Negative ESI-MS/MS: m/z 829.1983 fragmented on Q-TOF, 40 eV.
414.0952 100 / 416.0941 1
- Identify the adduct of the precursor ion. [2M-H]-
- Mass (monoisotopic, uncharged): 415.1024
- Which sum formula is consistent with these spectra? C20H21N3O3S2
- Which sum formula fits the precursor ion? C40H41N6O6S4-
